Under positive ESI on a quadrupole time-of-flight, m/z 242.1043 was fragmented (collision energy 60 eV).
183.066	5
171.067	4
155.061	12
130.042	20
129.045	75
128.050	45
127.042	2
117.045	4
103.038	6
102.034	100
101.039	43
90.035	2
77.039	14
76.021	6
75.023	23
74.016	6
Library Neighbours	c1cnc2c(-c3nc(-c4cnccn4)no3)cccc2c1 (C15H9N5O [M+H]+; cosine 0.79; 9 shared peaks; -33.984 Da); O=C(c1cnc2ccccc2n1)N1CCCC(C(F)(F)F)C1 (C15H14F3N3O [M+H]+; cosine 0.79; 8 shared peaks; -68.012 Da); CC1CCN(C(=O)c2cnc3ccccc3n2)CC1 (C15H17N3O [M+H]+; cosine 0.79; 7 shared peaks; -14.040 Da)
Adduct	[M+H]+
Candidate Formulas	C12H11N5O (+2.8 ppm), C12H19NS2 (+4.7 ppm), C11H16ClN3O (-4.8 ppm), C11H15NO5 (+8.3 ppm), C8H17ClFN3O2 (-9.6 ppm); 14 CHNOPSFCl formulas within 10 ppm
Formula	C12H11N5O
Diagnostic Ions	77.039 = phenyl
Smiles	CC(=O)NCc1nc2c3ccccc3ncn2n1
